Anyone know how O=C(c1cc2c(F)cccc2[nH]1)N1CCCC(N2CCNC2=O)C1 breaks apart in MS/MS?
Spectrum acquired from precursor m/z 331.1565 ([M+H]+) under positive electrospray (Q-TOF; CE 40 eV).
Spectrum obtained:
(84.0812 53%); (87.0560 3%); (99.0557 7%); (107.0297 5%); (110.0607 5%); (134.0408 10%); (151.0872 2%); (153.1028 11%); (162.0358 64%); (170.1295 100%); (196.1093 11%)
CCS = 176.9
